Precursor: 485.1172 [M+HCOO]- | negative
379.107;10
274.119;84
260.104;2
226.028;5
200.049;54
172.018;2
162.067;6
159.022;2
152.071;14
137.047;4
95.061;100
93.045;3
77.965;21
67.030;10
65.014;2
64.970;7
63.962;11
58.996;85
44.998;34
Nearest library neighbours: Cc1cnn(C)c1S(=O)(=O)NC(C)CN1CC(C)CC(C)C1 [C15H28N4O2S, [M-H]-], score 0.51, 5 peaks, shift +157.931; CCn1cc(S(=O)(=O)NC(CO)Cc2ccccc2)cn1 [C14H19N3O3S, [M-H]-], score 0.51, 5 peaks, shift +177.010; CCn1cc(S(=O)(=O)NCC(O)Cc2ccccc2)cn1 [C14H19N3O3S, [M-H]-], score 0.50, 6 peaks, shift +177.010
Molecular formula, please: C18H24N4O5S2
Which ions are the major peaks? 274.119 C14H16N3O3-; 95.061 C5H7N2-; 58.996 C2H3S-
Name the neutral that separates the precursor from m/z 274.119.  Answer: C5H9NO4S2
Structure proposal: CCn1cc(C(=O)Nc2cc(OC)cc(OC)c2)c(S(=O)(=O)N2CCSCC2)n1
Which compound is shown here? N-(3,5-DIMETHOXYPHENYL)-1-ETHYL-3-(THIOMORPHOLINE-4-SULFONYL)-1H-PYRAZOLE-4-CARBOXAMIDE
MS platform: Orbitrap ID-X
Collision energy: 60% (normalized)
